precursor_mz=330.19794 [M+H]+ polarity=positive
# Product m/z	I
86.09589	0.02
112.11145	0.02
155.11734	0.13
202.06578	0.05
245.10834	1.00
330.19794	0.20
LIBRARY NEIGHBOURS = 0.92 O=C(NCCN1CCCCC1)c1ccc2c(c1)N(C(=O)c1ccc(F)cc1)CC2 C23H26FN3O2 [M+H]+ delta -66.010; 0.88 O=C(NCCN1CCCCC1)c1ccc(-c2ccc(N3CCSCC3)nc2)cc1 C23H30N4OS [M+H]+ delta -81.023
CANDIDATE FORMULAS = C11H26ClF2N7 (+0.1 ppm), C19H24FN3O (+1.0 ppm), C11H28FN5O3S (+3.0 ppm), C17H29FNO2P (-4.0 ppm), C18H29ClFNO (-4.6 ppm); 12 CHNOPSFCl formulas within 5 ppm
FORMULA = C19H24FN3O
PRECURSOR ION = C19H25FN3O+
FRAGMENTS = 245.10834 C14H14FN2O+, 202.06578 C12H9FNO+, 155.11734 C8H15N2O+
SMILES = C(CN1CCCCC1)NC(=O)c1cc(-c2ccc(F)cc2)cn1C
NAME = 4-(4-FLUOROPHENYL)-1-METHYL-N-[2-(PIPERIDIN-1-YL)ETHYL]-1H-PYRROLE-2-CARBOXAMIDE
INSTRUMENT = Orbitrap ID-X
COLLISION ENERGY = 30% (normalized)
